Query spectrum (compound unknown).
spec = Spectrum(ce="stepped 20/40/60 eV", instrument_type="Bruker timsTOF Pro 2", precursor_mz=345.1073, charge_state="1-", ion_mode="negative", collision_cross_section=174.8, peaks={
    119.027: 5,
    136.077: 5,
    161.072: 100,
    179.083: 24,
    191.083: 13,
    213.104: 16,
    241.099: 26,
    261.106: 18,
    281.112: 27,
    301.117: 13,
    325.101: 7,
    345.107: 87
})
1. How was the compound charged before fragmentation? [M-H]-
2. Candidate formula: C15H17F3N2O4
3. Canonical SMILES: CC(C)c1cc(C(=O)N2CC(C(=O)O)C(C(F)(F)F)C2)cc(O)n1
